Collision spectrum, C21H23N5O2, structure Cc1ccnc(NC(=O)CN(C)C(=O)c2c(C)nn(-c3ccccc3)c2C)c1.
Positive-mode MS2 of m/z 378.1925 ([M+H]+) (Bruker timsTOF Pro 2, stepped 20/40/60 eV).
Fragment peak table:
(109.0765, 0.02); (118.0656, 0.04); (130.0656, 0.05); (199.0871, 1.00); (270.1243, 0.20)
CCS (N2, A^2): 199.8
